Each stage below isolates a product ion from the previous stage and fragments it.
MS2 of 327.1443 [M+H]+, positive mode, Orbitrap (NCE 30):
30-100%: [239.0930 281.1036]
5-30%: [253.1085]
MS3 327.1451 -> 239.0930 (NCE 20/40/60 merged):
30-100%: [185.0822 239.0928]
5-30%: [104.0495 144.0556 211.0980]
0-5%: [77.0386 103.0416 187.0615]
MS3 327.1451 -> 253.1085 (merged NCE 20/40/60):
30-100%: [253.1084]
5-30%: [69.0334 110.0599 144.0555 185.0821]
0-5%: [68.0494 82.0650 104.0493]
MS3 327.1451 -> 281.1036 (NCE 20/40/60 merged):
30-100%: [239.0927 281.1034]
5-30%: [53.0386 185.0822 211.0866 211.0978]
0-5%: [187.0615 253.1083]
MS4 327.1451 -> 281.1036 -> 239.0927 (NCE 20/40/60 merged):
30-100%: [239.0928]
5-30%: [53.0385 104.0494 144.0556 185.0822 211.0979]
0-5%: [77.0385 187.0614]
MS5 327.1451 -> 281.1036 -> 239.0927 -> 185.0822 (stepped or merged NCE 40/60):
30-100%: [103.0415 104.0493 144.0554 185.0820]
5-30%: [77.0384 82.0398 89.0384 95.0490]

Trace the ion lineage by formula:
C17H19N4O3+ -(C4H8O2)-> C13H11N4O+
C17H19N4O3+ -(C3H6O2)-> C14H13N4O+
C17H19N4O3+ -(C2H6O)-> C15H13N4O2+ -(C2H2O)-> C13H11N4O+ -(C3H2O)-> C10H9N4+
1. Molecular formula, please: C17H18N4O3
2. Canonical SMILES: CCOC(=O)CCc1c(C)nc2nc(-c3ccccc3)[nH]n2c1=O
